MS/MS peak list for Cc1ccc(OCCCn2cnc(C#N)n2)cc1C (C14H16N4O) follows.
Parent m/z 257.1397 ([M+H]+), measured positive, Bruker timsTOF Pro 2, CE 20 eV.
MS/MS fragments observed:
m/z (Th)	abundance	Ion
163.112	190	C11H15O+
135.082	239	C9H11O+
135.067	1000	C6H7N4+
105.071	23	C8H9+
